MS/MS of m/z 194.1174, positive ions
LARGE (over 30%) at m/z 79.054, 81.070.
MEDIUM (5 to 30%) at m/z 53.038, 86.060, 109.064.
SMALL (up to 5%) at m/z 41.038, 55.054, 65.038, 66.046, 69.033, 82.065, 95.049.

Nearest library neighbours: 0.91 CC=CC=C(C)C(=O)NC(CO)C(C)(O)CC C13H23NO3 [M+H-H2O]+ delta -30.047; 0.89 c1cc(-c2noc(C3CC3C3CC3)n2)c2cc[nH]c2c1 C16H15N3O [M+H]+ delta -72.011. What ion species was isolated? [M+H-H2O]+. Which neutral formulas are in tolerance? C9H19F2NS (+0.3 ppm), C11H17NO3 (-0.7 ppm), C6H18ClN5O (+3.3 ppm), C5H18N5O2P (+4.2 ppm). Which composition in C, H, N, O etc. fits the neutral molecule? C11H17NO3. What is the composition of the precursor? C11H16NO2+. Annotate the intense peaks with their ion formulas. 109.064 C7H9O+, 86.060 C4H8NO+, 81.070 C6H9+, 79.054 C6H7+, 53.038 C4H5+. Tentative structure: O=C(O)C1CCCCC1N1CCCC1=O. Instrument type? Orbitrap ID-X. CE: NCE 60.
